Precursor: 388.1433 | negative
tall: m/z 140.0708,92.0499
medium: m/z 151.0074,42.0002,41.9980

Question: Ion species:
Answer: [M+Cl]-
Question: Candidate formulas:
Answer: C20H23N3O3 (-0.1 ppm), C14H29Cl2N5O (-2.9 ppm), C18H28NO4P (-4.8 ppm); 23 CHNOPSFCl formulas within 5 ppm
Question: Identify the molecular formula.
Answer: C20H23N3O3
Question: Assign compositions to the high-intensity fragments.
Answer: 41.9980 CNO-
Question: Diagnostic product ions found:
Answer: 41.9980 = cyanate
Question: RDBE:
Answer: 11
Question: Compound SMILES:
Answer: c1ccc(NC(=O)NC2CCCC(OC(=O)Nc3ccccc3)C2)cc1
Question: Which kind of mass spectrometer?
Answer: Orbitrap ID-X
Question: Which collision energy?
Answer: 60% (normalized)
